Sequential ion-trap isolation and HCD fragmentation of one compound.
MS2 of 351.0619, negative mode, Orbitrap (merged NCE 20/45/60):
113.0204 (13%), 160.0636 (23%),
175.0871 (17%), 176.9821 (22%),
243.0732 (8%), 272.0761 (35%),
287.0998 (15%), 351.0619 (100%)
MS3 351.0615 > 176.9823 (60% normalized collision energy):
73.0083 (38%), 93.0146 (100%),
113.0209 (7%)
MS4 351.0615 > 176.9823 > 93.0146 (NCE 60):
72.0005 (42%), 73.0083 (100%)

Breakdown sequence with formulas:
C16H13F2N2O3S- -(C10H10N2O)-> C6H3F2O2S- -(FHO2S)-> C6H2F-
ADDUCT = [M-H]-
FORMULA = C16H14F2N2O3S
SMILES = CN1C(=O)CCc2cc(NS(=O)(=O)c3cc(F)cc(F)c3)ccc21
